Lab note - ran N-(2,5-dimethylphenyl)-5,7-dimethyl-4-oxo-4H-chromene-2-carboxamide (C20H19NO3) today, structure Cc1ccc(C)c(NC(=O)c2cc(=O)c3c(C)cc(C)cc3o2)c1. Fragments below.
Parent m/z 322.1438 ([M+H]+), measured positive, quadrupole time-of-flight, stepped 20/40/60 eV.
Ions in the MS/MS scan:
77.040(50)[C6H5+] 79.055(37) 91.055(39)[C7H7+] 103.055(41)[C8H7+] 105.071(86)[C8H9+] 117.068(37) 119.086(46) 149.061(104) 173.063(27)[C11H9O2+] 175.076(267)[C11H11O2+] 191.072(41) 294.150(41)[C19H20NO2+] 304.134(55)[C20H18NO2+] 322.145(1000)[C20H20NO3+]
